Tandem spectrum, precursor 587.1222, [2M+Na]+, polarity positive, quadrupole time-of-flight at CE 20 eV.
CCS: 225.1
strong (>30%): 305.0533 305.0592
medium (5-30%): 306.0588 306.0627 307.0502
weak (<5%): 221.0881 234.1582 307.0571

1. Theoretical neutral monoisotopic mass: 282.0674
2. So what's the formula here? C12H14N2O4S
3. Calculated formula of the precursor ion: C24H28N4NaO8S2+
